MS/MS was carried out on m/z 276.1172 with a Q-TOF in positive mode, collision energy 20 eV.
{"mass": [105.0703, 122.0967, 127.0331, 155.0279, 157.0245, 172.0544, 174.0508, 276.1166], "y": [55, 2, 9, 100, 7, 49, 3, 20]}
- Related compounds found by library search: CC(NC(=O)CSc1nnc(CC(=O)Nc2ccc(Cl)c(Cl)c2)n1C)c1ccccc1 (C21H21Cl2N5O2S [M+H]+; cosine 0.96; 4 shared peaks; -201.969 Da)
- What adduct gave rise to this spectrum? [M+H]+
- Possible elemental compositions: C14H17N3OS (+2.5 ppm), C11H15F2N3O3 (+6.5 ppm), C16H15F2NO (-8.2 ppm), C8H17ClF3N5 (-9.2 ppm); 26 CHNOPSFCl formulas within 10 ppm
- Formula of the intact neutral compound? C14H17N3OS
- formula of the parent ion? C14H18N3OS+
- Top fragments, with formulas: 172.0544 C6H10N3OS+, 155.0279 C6H7N2OS+, 105.0703 C8H9+
- Predicted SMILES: CC(Sc1ncc[nH]1)C(=O)NC(C)c1ccccc1
